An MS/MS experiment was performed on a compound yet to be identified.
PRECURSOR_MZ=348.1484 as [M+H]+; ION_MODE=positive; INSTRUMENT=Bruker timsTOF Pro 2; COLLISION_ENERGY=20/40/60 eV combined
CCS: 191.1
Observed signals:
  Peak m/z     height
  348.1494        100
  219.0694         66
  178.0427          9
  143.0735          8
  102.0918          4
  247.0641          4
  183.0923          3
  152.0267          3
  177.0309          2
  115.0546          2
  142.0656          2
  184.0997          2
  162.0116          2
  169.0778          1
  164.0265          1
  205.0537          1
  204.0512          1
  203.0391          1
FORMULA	C18H22ClN3O2
SMILES	Cc1nn(-c2ccc(Cl)cc2)c(C)c1CC(=O)N1CCC(CO)C1
